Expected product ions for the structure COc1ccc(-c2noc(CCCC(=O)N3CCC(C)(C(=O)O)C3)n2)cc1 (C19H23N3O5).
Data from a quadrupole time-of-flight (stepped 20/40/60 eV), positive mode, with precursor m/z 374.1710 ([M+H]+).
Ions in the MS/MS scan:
84.082:12 112.077:3 128.071:6 130.087:3 198.113:92 226.108:100 245.094:3 374.171:12
Collision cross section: 191.5
